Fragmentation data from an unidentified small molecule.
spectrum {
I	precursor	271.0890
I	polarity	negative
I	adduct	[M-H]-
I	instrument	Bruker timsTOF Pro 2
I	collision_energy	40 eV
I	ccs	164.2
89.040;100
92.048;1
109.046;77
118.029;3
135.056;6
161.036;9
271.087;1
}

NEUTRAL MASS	272.0961
FORMULA	C15H13FN2O2
RDBE	10
GROUPS	amide, benzene ring, aryl fluoride
SMILES	Cc1c(F)cccc1C(=O)Nc1cccc(C(N)=O)c1
